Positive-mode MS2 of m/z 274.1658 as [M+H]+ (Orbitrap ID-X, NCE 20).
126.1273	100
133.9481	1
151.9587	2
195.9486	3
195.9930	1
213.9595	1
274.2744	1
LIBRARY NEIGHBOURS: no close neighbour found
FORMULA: C14H19N5O
SMILES: CC1(C)CCN(Cc2nc(-c3ccncn3)no2)CC1
